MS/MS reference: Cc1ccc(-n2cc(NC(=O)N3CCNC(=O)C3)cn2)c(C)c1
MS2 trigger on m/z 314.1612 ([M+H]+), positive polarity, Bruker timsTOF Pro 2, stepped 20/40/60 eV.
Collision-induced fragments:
major (> 30 %): 314.1620; 214.0984. moderate (5–30 %): 199.0746; 187.0894; 172.0747; 171.0864; 159.0922; 132.0811; 99.0560. minor (≤ 5 %): 117.0578; 103.0548.
CCS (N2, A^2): 184.9
